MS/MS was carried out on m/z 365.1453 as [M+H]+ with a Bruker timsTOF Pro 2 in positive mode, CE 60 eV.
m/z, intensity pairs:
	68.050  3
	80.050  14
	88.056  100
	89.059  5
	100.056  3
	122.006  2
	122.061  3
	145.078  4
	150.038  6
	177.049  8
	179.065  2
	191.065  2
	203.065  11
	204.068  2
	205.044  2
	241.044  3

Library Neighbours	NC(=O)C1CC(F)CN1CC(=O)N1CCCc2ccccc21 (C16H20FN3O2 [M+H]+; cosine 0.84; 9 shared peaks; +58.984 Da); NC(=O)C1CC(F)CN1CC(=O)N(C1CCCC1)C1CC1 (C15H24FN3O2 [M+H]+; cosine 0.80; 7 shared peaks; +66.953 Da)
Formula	C17H21FN4O2S
Fragments	150.038 C8H8NS+, 145.078 C6H10FN2O+, 100.056 C5H7FN+, 88.056 C4H7FN+, 68.050 C4H6N+
Smiles	N#Cc1c(NC(=O)CCN2CC(F)CC2C(N)=O)sc2c1CCCC2
